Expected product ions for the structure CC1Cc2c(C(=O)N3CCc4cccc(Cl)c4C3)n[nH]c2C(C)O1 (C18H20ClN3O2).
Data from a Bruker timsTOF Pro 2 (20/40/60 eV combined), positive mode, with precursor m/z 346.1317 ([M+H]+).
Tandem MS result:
```
77.0403/3
135.0564/59
168.0588/16
179.0825/100
346.1331/65
```
